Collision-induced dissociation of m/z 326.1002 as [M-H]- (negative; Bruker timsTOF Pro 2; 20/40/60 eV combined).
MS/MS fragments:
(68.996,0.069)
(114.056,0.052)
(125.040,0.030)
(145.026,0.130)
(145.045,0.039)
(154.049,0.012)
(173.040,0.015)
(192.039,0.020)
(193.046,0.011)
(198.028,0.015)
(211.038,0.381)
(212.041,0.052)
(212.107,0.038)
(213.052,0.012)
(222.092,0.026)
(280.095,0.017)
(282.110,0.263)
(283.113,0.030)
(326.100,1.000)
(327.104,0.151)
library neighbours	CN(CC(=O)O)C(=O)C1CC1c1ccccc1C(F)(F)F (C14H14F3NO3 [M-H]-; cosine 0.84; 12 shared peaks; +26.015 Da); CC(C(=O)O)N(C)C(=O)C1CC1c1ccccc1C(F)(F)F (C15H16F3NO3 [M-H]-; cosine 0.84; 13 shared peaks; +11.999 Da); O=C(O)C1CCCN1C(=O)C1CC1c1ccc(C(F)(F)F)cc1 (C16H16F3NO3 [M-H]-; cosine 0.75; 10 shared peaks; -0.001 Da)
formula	C16H16F3NO3
fragments	282.110 C15H15F3NO-; 212.107 C14H14NO-; 211.038 C11H6F3O-; 145.045 C10H6F-; 145.026 C7H4F3-; 125.040 C10H5-; 114.056 C5H8NO2-; 68.996 CF3-
smiles	O=C(O)C1CCCN1C(=O)C1CC1c1ccccc1C(F)(F)F
